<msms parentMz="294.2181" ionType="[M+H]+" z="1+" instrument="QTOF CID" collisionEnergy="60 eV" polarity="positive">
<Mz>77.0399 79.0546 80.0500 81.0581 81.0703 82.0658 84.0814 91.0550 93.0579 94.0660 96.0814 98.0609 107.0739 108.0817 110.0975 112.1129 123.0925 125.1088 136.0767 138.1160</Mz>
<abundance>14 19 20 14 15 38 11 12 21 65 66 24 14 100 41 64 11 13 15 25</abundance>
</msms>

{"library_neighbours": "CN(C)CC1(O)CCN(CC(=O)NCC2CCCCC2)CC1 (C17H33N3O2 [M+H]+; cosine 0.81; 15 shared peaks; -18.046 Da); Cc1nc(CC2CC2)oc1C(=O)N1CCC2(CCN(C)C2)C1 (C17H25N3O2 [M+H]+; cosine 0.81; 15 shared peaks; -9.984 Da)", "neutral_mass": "293.2103", "candidate_formulas": "C9H27N9S (-0.6 ppm), C16H27N3O2 (+1.7 ppm), C14H32NO3P (-3.9 ppm); 8 CHNOPSFCl formulas within 10 ppm", "formula": "C16H27N3O2", "fragments": "108.0817 C7H10N+, 96.0814 C6H10N+, 94.0660 C6H8N+", "rdbe": "5", "groups": "alcohol; tertiary amine; piperidine", "smiles": "c12onc(CN3CCC(O)(CN(C)C)CC3)c1CCCC2"}
